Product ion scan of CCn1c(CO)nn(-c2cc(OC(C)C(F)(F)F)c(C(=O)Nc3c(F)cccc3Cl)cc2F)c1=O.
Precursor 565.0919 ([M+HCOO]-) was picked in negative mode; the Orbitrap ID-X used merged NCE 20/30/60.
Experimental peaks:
69.045 [948]
152.015 [27]
174.955 [21]
302.997 [308]
322.997 [26]
337.012 [31]
352.036 [30]
403.060 [153]
423.066 [53]
469.068 [37]
499.078 [53]
519.084 [1000]
